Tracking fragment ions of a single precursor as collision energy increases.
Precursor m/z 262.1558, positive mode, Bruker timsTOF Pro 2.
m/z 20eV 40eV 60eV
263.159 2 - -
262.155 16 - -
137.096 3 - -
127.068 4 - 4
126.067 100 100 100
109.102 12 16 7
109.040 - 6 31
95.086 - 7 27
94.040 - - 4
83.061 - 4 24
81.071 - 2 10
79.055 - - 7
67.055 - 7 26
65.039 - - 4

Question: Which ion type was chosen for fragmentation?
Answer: [M+H]+
Question: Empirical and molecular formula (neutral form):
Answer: C14H19N3O2
Question: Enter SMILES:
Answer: C1CC2CC1CC2CC(=O)Nc1ccn(C)c(=O)n1
